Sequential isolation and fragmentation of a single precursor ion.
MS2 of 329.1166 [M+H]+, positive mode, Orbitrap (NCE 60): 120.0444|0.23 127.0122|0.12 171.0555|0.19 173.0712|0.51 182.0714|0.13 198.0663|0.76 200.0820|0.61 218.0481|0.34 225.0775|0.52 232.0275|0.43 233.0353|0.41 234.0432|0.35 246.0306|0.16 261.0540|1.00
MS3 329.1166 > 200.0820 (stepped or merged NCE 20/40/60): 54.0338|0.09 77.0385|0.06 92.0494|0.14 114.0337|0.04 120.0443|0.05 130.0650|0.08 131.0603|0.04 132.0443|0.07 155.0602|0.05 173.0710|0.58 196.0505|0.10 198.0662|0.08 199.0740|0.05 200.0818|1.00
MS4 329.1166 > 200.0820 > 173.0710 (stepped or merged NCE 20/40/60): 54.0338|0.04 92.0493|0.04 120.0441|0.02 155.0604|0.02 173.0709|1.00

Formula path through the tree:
C17H18ClN4O+ -(C6H8ClN)-> C11H10N3O+ -(CHN)-> C10H9N2O+
Formula	C17H17ClN4O
Name	2-chloro-11-cyclopentyl-5-methyl-5H-benzo[e]pyrimido[5,4-b][1,4]diazepin-6(11H)-one
Smiles	C1(=O)c2ccccc2N(C2CCCC2)c2nc(Cl)ncc2N1C
